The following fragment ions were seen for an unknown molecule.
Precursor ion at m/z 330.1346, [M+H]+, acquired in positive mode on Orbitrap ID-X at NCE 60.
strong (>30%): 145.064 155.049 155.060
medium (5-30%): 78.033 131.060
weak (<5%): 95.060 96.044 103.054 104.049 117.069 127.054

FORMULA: C19H15N5O
SMILES: O=C(NCc1cn(-c2cccnc2)nn1)c1cccc2ccccc12
NAME: N-{[1-(pyridin-3-yl)-1H-1,2,3-triazol-4-yl]methyl}naphthalene-1-carboxamide
